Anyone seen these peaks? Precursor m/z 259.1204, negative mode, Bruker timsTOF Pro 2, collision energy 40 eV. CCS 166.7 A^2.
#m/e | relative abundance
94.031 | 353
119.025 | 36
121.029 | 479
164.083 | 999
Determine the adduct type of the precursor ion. [M-H]-. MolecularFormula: C13H16N4O2. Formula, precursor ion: C13H15N4O2-. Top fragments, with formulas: 164.083 C8H10N3O-; 119.025 C6H3N2O-; 94.031 C5H4NO-. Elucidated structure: CCCCc1cc(NC(=O)c2cncc(O)c2)[nH]n1. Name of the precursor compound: N-(3-butyl-1H-pyrazol-5-yl)-5-hydroxypyridine-3-carboxamide.
